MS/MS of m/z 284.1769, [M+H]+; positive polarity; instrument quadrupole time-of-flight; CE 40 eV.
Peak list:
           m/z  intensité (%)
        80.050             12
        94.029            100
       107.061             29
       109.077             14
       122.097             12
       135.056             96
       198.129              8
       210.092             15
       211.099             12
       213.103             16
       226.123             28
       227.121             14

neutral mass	283.1685
formula	C17H21N3O
groups	amide; benzene ring; pyrimidine
smiles	CCc1ccc(NC(=O)c2cnc(C)nc2C)cc1CC
